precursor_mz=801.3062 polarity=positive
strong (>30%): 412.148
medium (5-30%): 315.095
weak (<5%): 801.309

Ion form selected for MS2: [2M+Na]+
What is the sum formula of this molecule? C19H23N3O6
Major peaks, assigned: 412.148 C19H23N3NaO6+
Calc. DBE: 10
What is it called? 1-[4-(6,7-dimethoxy-4-oxo-3,4-dihydroquinazolin-3-yl)butanoyl]pyrrolidine-2-carboxylic acid
Connectivity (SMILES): COc1cc2ncn(CCCC(=O)N3CCCC3C(=O)O)c(=O)c2cc1OC
Which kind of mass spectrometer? Bruker timsTOF Pro 2
Energy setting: 20/40/60 eV combined
CCS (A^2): 271.4
